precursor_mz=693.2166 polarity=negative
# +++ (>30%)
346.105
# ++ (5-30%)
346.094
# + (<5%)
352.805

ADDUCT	[2M-H]-
NEUTRAL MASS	347.1131
FORMULA	C17H13N7O2
PRECURSOR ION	C34H25N14O4-
FRAGMENTS	346.105 C17H12N7O2-
INSTRUMENT	Bruker timsTOF Pro 2
COLLISION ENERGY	20 eV
CCS	263.5
